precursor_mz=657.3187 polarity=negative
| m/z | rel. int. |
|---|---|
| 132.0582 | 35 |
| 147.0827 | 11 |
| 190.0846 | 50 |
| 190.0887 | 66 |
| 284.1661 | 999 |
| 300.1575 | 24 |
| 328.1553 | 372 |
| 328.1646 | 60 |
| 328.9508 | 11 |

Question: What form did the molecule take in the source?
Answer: [2M-H]-
Question: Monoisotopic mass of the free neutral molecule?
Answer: 329.1627
Question: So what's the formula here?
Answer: C19H23NO4
Question: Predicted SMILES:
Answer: c1cc(OC)ccc1C1CC1C(=O)N1CCC2(C(=O)O)CCCC12
Question: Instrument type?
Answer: Bruker timsTOF Pro 2
Question: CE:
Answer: 60 eV
Question: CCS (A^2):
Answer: 248.2
